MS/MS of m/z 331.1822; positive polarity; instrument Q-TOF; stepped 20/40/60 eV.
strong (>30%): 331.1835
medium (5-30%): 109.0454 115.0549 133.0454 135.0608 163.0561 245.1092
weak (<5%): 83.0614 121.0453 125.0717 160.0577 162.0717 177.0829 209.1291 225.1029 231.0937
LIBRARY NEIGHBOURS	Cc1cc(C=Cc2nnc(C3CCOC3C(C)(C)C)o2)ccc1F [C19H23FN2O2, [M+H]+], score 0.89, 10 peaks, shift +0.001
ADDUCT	[M+H]+
FORMULA	C19H23FN2O2
PRECURSOR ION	C19H24FN2O2+
FRAGMENTS	245.1092 C14H14FN2O+; 135.0608 C9H8F+; 133.0454 C9H6F+; 109.0454 C7H6F+
GROUPS	benzene ring, aryl fluoride
SMILES	CC(=Cc1nnc(C2CCOC2C(C)(C)C)o1)c1ccccc1F
